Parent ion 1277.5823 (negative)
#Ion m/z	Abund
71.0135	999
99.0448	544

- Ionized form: [M+HCOO]-
- Give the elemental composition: C59H92O27
- Annotate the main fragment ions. 99.0448 C5H7O2-, 71.0135 C3H3O2-
- Propose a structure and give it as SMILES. CC=C(C)C(=O)OC1C(OC(C)=O)C2(CO)C(CC1(C)C)C1=CCC3C4(C)CCC(OC5OC(C(=O)O)C(O)C(OC6OCC(O)C(OC7OCC(O)C(O)C7O)C6O)C5OC5OC(CO)C(O)C(O)C5O)C(C)(C)C4CCC3(C)C1(C)C(O)C2O
- Instrument: Orbitrap ID-X
- Which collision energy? 60% (normalized)
